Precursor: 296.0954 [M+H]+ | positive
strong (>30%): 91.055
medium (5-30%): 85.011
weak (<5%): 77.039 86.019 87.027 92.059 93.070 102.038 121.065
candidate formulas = C12H11F2N5O2 (+0.1 ppm), C14H17NO4S (+1.0 ppm), C15H13N5S (-3.5 ppm), C12H16F3NO2S (+9.3 ppm), C10H19ClN3O3P (+9.7 ppm); 38 CHNOPSFCl formulas within 10 ppm
formula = C14H17NO4S
fragments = 91.055 C7H7+; 87.027 C4H7S+; 85.011 C4H5S+
groups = carboxylic acid, amide, thioether, benzene ring
name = 3-[2-(2-methylphenoxy)acetamido]thiolane-3-carboxylic acid
smiles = Cc1ccccc1OCC(=O)NC1(C(=O)O)CCSC1
instrument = Bruker timsTOF Pro 2
collision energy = 60 eV
ccs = 165.7
